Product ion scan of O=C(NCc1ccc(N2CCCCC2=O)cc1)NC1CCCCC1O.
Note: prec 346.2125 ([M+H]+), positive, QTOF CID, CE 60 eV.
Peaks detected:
# major (above 30% of base peak)
107.0495 [C7H7O+], 82.0653 [C5H8N+], 81.0700 [C6H9+], 188.1078 [C12H14NO+], 98.0967 [C6H12N+]
# moderate (5-30%)
144.0812 [C10H10N+], 160.1127 [C11H14N+], 118.0656 [C8H8N+], 132.0814 [C9H10N+], 79.0545 [C6H7+], 119.0730 [C8H9N+], 176.1074 [C11H14NO+], 77.0388 [C6H5+], 117.0701 [C9H9+], 143.0733 [C10H9N+], 106.0652 [C7H8N+], 91.0546 [C7H7+]
Ion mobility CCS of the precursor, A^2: 178.6
